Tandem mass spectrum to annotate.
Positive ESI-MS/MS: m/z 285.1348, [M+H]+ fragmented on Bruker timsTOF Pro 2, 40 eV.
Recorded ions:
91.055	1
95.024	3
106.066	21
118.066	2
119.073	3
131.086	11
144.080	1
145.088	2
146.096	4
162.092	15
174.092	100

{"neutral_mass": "284.1273", "precursor_ion": "C15H17N4O2+", "fragments": "174.092 C11H12NO+; 162.092 C10H12NO+; 106.066 C7H8N+", "formula": "C15H16N4O2", "rdbe": "10", "groups": "amide, lactam, benzene ring, pyrazole", "smiles": "O=C(NCc1ccc(N2CCCC2=O)cc1)c1cc[nH]n1"}
